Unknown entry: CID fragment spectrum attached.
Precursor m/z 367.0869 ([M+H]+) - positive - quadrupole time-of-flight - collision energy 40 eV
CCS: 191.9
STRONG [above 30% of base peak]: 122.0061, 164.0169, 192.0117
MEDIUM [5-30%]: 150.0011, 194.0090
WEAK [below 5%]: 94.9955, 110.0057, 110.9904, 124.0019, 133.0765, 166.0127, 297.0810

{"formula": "C18H14N4O3S", "smiles": "Cc1ccc(-c2nnco2)cc1NC(=O)c1nc(-c2cccs2)oc1C", "name": "5-methyl-N-[2-methyl-5-(1,3,4-oxadiazol-2-yl)phenyl]-2-(thiophen-2-yl)-1,3-oxazole-4-carboxamide"}
